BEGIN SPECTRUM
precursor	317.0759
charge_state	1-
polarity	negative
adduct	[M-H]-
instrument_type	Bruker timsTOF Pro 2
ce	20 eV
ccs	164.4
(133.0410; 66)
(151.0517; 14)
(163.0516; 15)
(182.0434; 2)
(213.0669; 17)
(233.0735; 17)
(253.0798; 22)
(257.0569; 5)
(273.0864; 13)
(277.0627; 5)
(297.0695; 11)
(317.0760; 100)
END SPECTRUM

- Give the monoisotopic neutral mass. 318.0827
- Proposed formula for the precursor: C13H12F3N2O4-
- Fragment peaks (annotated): 253.0798 C12H11F2N2O2-; 233.0735 C12H10FN2O2-; 213.0669 C12H9N2O2-; 163.0516 C8H7N2O2-; 133.0410 C7H5N2O-
- Ion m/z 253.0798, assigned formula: C12H11F2N2O2-
- Anyone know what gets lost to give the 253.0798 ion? CHFO2
- Which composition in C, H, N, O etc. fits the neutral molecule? C13H13F3N2O4
- Rings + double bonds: 7
- Identify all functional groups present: carboxylic acid; amide; pyridine; pyrrolidine; trifluoromethyl
- Structure, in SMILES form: Cc1cc(=O)[nH]cc1C(=O)N1CC(C(=O)O)C(C(F)(F)F)C1
- Identify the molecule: (3S,4S)-1-(4-methyl-6-oxo-1,6-dihydropyridine-3-carbonyl)-4-(trifluoromethyl)pyrrolidine-3-carboxylic acid
